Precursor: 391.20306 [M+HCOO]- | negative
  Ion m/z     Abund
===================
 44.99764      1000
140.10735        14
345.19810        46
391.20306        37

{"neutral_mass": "346.2057", "candidate_formulas": "C17H31ClF4 (-0.5 ppm), C23H26N2O (+1.0 ppm), C20H27FN2O2 (-2.3 ppm); 15 CHNOPSFCl formulas within 5 ppm", "formula": "C20H27FN2O2", "rdbe": "8", "smiles": "c1(F)ccc(CN2CC(CNC(=O)CCC3CCCC3)CC2=O)cc1", "instrument": "Orbitrap ID-X, MSn scans merged into one pseudo-MS2", "collision_energy": "NCE 15/20/40/60 merged"}
